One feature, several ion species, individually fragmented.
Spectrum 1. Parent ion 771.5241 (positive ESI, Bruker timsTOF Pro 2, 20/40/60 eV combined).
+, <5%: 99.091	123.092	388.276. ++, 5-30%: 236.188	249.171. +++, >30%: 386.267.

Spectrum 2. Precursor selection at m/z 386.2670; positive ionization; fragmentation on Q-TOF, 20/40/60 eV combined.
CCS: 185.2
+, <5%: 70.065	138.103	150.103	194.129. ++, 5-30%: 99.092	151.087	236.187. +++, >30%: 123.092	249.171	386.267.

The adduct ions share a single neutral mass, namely 385.2584 from 771.5241 as [2M+H]+, 385.2597 from 386.2670 as [M+H]+.
1. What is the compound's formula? C20H31N7O
2. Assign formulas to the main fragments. from the [M+H]+ precursor, 249.171 C13H21N4O+; 236.187 C12H22N5+; 151.087 C8H11N2O+; 123.092 C7H11N2+; 99.092 C5H11N2+
3. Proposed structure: Cc1nn(C)c(C)c1CC(=O)N1CCN(Cc2nnc3n2CCCCC3)CC1
